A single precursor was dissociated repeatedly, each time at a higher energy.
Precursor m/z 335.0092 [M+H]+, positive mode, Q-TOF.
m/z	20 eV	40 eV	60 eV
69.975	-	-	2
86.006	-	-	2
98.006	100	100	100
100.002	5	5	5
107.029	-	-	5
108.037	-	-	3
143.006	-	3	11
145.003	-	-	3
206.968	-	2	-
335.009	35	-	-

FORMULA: C12H12ClFN2O2S2
SMILES: Cc1cc(S(=O)(=O)N(C)Cc2nccs2)c(Cl)cc1F
